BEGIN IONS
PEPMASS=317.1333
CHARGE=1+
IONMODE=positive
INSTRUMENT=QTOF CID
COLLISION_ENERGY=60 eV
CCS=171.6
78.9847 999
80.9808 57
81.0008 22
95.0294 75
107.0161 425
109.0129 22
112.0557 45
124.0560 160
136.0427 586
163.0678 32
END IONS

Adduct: [M+H]+
Formula: C14H21FN2O3S
Smiles: CC(C)N(CCS(C)(=O)=O)CC(=O)Nc1ccc(F)cc1
